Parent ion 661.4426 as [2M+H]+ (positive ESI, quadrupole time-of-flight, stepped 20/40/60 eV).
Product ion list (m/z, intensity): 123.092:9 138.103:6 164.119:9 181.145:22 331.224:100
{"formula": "C17H26N6O", "fragments": "331.224 C17H27N6O+; 181.145 C9H17N4+; 164.119 C9H14N3+", "smiles": "Cc1nn(C)c(C)c1CC(=O)NC(C)c1nnc2n1CCCCC2"}
